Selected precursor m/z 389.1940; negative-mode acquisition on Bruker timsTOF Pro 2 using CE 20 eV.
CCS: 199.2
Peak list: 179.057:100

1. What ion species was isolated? [M-H]-
2. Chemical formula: C18H26N6O4
3. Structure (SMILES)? CC(NC(=O)CCCn1cnc2c1c(=O)n(C)c(=O)n2C)C(=O)N1CCCC1
